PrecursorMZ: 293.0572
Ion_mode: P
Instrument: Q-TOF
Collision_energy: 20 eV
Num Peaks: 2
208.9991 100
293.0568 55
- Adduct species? [M+Na]+
- Possible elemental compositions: C11H14N2O4S (+2.0 ppm), C16H11FO3 (-4.6 ppm), C8H13ClF2N4O2 (-5.7 ppm), C10H17F2O2PS (+9.2 ppm); 38 CHNOPSFCl formulas within 10 ppm
- State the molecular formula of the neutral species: C11H14N2O4S
- Which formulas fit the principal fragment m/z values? 208.9991 C6H6N2NaO3S+
- What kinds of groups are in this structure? ester; amide; methoxy; thiazole
- Structural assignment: COC1CC(OC(=O)c2csc(NC(C)=O)n2)C1
